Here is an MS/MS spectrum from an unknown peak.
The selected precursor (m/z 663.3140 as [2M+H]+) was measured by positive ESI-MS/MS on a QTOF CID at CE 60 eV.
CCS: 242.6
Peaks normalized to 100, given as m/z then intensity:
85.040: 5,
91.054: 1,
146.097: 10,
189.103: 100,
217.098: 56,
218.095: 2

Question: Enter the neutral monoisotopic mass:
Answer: 331.1532
Question: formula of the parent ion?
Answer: C34H43N6O8+
Question: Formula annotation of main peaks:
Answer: 217.098 C12H13N2O2+, 189.103 C11H13N2O+, 146.097 C10H12N+, 85.040 C3H5N2O+
Question: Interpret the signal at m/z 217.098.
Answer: C12H13N2O2+
Question: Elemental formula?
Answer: C17H21N3O4
Question: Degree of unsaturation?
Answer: 9
Question: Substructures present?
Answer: carboxylic acid, amide, urea, benzene ring, pyrrolidine
Question: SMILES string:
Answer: O=C(O)C1CCCN1C(=O)CN1CCC(c2ccccc2)NC1=O
